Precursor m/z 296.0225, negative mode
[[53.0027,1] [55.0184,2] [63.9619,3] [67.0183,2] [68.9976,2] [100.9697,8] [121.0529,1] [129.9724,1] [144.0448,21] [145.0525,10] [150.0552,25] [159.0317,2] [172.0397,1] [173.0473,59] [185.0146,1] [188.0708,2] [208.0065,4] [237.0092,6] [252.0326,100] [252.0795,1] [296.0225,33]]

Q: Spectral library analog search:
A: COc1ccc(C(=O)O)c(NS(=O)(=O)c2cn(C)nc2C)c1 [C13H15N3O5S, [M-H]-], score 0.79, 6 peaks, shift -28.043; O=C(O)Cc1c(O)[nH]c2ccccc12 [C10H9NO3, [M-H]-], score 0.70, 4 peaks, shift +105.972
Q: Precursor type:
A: [M-H]-
Q: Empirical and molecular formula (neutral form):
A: C12H11NO6S
Q: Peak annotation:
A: 252.0326 C11H10NO4S-; 237.0092 C10H7NO4S-; 208.0065 C9H6NO3S-; 150.0552 C8H8NO2-; 100.9697 C3HO2S-
Q: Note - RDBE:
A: 8
Q: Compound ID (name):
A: 2-(furan-3-sulfonamido)-4-methoxybenzoic acid
Q: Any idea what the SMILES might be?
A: COc1ccc(C(=O)O)c(NS(=O)(=O)c2ccoc2)c1
Q: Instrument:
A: Orbitrap ID-X
Q: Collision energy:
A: NCE 30%
